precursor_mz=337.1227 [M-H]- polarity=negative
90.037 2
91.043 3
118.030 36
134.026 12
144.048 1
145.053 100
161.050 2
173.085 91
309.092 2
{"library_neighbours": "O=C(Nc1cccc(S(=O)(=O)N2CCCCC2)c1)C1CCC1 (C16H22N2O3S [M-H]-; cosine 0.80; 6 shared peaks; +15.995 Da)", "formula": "C16H22N2O4S", "fragments": "173.085 C11H11NO-, 145.053 C9H7NO-, 118.030 C7H4NO-, 91.043 C6H5N-", "smiles": "c1cc(NC(=O)C2CCC2)ccc1S(=O)(=O)N1CCCC(O)C1", "instrument": "Bruker timsTOF Pro 2", "collision_energy": "60 eV", "ccs": "187.4"}
